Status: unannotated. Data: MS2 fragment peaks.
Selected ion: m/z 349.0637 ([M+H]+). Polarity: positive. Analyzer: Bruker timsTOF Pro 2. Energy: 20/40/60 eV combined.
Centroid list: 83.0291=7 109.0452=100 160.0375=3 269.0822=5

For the [M+H]+ case the neutral comes to 349.0637 - 1.0073 = 348.0564 Da.
Mass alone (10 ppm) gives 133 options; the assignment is C14H12F4N2O2S, error +2.5 ppm, RDBE 8.
With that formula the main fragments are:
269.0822 C14H11F4N+, loss of H2NO2S
109.0452 C7H6F+, loss of C7H7F3N2O2S; fluorobenzyl
Fragment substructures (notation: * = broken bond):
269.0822 *c1ccc(NCc2ccccc2F)cc1C(F)(F)F
109.0452 *Cc1ccccc1F
Everything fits NS(=O)(=O)c1ccc(NCc2ccccc2F)cc1C(F)(F)F, a C14H12F4N2O2S molecule.
